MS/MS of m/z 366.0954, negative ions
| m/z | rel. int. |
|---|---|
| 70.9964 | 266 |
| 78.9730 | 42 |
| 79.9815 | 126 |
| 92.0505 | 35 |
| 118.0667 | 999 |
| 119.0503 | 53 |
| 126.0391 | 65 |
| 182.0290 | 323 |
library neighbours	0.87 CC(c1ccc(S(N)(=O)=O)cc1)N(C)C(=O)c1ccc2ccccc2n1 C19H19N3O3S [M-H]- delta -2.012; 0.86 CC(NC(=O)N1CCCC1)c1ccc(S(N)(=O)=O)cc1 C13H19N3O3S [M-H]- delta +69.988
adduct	[M-H]-
neutral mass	367.1024
formula	C16H21N3O3S2
fragments	182.0290 C8H8NO2S-; 126.0391 C6H8NS-; 79.9815 H2NO2S-; 78.9730 HNO2S-
smiles	CCc1nc(C)c(C(=O)N(C)C(C)c2ccc(S(N)(=O)=O)cc2)s1
name	2-ethyl-N,4-dimethyl-N-[1-(4-sulfamoylphenyl)ethyl]-1,3-thiazole-5-carboxamide
instrument	Bruker timsTOF Pro 2
collision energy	60 eV
ccs	198.2
